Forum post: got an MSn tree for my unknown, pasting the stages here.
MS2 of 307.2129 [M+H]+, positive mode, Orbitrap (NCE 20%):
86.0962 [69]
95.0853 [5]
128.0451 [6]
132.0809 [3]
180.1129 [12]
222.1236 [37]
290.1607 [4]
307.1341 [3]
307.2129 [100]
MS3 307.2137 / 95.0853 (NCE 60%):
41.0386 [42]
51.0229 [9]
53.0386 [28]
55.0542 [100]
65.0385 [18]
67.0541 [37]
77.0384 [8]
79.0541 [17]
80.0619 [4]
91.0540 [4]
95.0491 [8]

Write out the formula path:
C16H27N4O2+, minus C9H16N4O2 gives C7H11+
Q: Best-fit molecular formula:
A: C16H26N4O2
Q: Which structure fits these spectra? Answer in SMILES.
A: C1CCCCC1(CNC(=O)c1noc(C)n1)N1CCCCC1
